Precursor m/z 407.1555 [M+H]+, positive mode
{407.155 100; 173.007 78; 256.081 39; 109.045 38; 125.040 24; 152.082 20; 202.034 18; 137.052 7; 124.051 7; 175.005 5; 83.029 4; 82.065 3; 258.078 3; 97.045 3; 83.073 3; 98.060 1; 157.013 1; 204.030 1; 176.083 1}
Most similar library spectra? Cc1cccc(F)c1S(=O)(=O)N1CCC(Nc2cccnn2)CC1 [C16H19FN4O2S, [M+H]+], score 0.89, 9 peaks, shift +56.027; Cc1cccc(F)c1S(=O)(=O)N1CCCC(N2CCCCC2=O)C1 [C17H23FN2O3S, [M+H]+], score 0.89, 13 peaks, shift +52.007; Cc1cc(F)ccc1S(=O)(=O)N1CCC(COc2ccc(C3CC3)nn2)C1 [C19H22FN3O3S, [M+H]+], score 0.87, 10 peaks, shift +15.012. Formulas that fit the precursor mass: C12H23FN10OS2 (+0.1 ppm), C17H17F3N8O (+1.2 ppm), C19H23FN4O3S (+1.8 ppm), C11H28ClN6O6P (-3.5 ppm); 161 CHNOPSFCl formulas within 10 ppm. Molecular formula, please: C19H23FN4O3S. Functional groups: sulfonamide, benzene ring, piperidine, aryl fluoride. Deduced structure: Cc1ccc(S(=O)(=O)N2CCCC(n3ncc(N4CCC4)cc3=O)C2)c(F)c1. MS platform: Bruker timsTOF Pro 2. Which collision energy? stepped 20/40/60 eV. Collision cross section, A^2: 193.5.
